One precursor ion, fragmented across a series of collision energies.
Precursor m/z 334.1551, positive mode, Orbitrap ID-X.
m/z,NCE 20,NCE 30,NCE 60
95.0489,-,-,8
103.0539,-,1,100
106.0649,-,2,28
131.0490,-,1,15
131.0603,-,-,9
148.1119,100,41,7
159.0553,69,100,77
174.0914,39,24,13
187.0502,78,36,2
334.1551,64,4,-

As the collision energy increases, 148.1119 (C10H14N+) gives way to 103.0539 (C8H7+) as the dominant ion.
{"adduct": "[M+H]+", "fragments": "187.0502 C10H7N2O2+; 174.0914 C11H12NO+; 159.0553 C9H7N2O+; 148.1119 C10H14N+; 131.0490 C9H7O+; 106.0649 C7H8N+; 103.0539 C8H7+", "formula": "C20H19N3O2", "smiles": "CC1Cc2ccccc2N(C(=O)Cc2n[nH]c(=O)c3ccccc23)C1"}
